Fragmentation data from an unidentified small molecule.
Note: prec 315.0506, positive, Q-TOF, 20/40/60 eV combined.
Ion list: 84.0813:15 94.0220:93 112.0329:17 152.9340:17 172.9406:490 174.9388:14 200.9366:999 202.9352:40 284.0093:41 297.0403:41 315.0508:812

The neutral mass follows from [M+H]+ as 315.0506 - 1.0073 = 314.0433 Da.
Elemental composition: C13H16BrFN2O, +1.0 ppm, RDBE 6.
Assigned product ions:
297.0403 C13H15BrFN2+, loss of water (H2O)
284.0093 C12H12BrFNO+, loss of methylamine (CH5N)
200.9366 C7H3BrFO+, loss of C6H14N2
172.9406 C6H3BrF+, loss of C7H14N2O
94.0220 C6H3F+, loss of C7H14BrN2O
Bond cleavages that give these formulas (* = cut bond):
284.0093 *CC1CCN(C(=O)c2cc(F)ccc2Br)C1
200.9366 *C(=O)c1cc(F)ccc1Br
172.9406 *c1cc(F)ccc1Br
94.0220 *c1ccc(F)cc1*
It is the C13H16BrFN2O compound drawn as CNCC1CCN(C(=O)c2cc(F)ccc2Br)C1.
